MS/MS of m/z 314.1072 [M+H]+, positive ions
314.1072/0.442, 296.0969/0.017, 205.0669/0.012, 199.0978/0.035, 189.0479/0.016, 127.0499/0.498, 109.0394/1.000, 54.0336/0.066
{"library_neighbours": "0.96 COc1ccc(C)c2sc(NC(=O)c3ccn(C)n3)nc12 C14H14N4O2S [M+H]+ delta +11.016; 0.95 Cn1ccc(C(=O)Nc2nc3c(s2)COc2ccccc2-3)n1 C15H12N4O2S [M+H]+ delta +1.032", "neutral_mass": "313.0997", "formula": "C15H15N5OS", "fragments": "199.0978 C11H11N4+, 109.0394 C5H5N2O+", "groups": "amide, aniline nitrogen, benzene ring, pyrazole, thiazole", "smiles": "Cc1csc(Nc2ccc(NC(=O)c3ccn(C)n3)cc2)n1", "instrument": "Orbitrap ID-X", "collision_energy": "NCE 20/30/60 merged"}
